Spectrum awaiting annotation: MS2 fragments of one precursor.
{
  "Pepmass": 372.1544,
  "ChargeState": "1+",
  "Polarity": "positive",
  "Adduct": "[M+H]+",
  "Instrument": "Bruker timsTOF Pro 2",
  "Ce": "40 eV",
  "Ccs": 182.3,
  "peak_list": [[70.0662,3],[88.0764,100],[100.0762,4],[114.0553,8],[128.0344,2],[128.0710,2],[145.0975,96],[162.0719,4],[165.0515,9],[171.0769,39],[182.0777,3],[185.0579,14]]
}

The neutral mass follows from [M+H]+ as 372.1544 - 1.0073 = 371.1471 Da.
80 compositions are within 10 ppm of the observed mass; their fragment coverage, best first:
C13H22N7O4P +0.1 ppm, 100%
C11H25N5O7S -0.9 ppm, 100%
C17H20F3N3O3 +3.9 ppm, 100%
C15H17N9O3 +4.5 ppm, 100%
Fragment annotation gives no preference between C17H20F3N3O3 and C15H17N9O3; C17H20F3N3O3 is the formula (+3.9 ppm, RDBE 8).
Fragment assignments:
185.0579 C10H8F3+, loss of C7H13N3O3
171.0769 C7H11N2O3+, loss of C10H10F3N
165.0515 C10H7F2+, loss of C7H14FN3O3
162.0719 C10H9FN+, loss of C7H12F2N2O3
145.0975 C6H13N2O2+, loss of C11H8F3NO
114.0553 C5H8NO2+, loss of C12H13F3N2O
100.0762 C5H10NO+, loss of C12H11F3N2O2; methylene-morpholinium
88.0764 C4H10NO+, loss of C13H11F3N2O2
70.0662 C4H8N+, loss of C13H13F3N2O3
Assign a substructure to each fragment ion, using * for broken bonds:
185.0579 *C1CC1c1ccccc1C(F)(F)F
171.0769 *C(=O)NCC(=O)N1CCOCC1
145.0975 *NCC(=O)N1CCOCC1
114.0553 *C(=O)N1CCOCC1
Conclusion: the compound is O=C(NCC(=O)N1CCOCC1)NC1CC1c1ccccc1C(F)(F)F, formula C17H20F3N3O3.
